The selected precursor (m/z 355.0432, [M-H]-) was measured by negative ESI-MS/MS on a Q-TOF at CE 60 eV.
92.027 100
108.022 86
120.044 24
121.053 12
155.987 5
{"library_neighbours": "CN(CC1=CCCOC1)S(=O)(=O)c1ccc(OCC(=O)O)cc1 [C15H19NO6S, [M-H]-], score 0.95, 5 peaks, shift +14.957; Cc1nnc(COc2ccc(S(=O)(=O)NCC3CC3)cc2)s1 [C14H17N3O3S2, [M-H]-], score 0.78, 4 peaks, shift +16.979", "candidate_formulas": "C14H16N2O5S2 (+1.2 ppm), C12H17ClO10 (-1.5 ppm), C19H14Cl2N2O (+6.1 ppm), C15H12F3N2O3P (-9.2 ppm); 155 CHNOPSFCl formulas within 10 ppm", "formula": "C14H16N2O5S2", "precursor_ion": "C14H15N2O5S2-", "groups": "carboxylic acid, sulfonamide, benzene ring, thiazole", "smiles": "Cc1ncsc1CN(C)S(=O)(=O)c1ccc(OCC(=O)O)cc1"}
